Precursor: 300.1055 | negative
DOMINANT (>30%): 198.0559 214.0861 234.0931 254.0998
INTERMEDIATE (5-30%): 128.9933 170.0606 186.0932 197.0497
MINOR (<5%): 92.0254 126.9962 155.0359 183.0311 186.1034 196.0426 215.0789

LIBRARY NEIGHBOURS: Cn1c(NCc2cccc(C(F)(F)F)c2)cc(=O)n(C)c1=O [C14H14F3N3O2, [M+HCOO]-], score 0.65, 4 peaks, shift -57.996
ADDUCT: [M+HCOO]-
NEUTRAL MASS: 255.1071
FORMULA: C13H15F2NO2
FRAGMENTS: 234.0931 C13H13FNO2-; 214.0861 C13H12NO2-; 198.0559 C12H8NO2-
SMILES: COc1cccc(C(=O)NCC2CC(F)(F)C2)c1
INSTRUMENT: Bruker timsTOF Pro 2
COLLISION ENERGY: 20/40/60 eV combined
CCS: 166.1
